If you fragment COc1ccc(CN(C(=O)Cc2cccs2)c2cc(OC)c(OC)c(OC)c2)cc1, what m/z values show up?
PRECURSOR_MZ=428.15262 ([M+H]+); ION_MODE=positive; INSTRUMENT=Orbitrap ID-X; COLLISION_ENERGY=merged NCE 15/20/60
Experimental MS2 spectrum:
121.06472,"1.00" <C8H9O+>
156.06807,"0.12"
196.09695,"0.12"
207.06865,"0.06"
248.04964,"0.06"
249.05289,"0.08"
275.06091,"0.21" <C14H13NO3S+>
276.06406,"0.40"
304.05880,"0.12"
349.09681,"0.13"
350.10000,"0.69"
